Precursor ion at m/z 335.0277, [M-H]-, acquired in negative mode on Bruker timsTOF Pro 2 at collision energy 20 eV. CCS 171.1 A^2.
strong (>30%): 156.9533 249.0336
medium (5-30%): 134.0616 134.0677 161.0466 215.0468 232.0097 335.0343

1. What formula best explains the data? C13H12N4O3S2
2. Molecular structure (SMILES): NC(=O)C1CN(C(=O)CSc2nncs2)c2ccccc2O1
